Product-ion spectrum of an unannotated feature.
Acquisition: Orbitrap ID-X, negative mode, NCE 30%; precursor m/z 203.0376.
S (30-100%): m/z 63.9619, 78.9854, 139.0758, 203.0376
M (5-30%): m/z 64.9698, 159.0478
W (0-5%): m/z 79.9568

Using [M-H]-, the arithmetic 203.0376 + 1.0073 gives 204.0449 Da for M.
Formula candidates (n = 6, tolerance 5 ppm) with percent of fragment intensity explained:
C5H10F2O6 +1.6 ppm, 0%
C11H9ClN2 -2.7 ppm, 0%
C9H13FS2 +3.0 ppm, 0%
C8H12O4S -3.7 ppm, 100%
C6H6F2N4O2 -4.9 ppm, 9%
Anyone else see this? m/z 139.0758 fits C8H11O2- from C8H12O4S but nothing from C6H6F2N4O2.
Fragment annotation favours C8H12O4S, with a -3.7 ppm error and RDBE of 3.
Reading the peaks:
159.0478 C7H11O2S-, loss of carbon dioxide (CO2)
139.0758 C8H11O2-, loss of sulfur dioxide (O2S)
78.9854 CH3O2S-, loss of C7H8O2
64.9698 HO2S-, loss of C8H10O2
63.9619 O2S-, loss of C8H11O2
Possible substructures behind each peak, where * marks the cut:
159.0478 *C12CCC(C1)S(=O)(=O)CC2
139.0758 *CCC1(C(=O)O)CCC(*)C1
78.9854 *CS(*)(=O)=O
Structure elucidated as OC(=O)C12CCC(C1)S(=O)(=O)CC2; its formula is C8H12O4S.
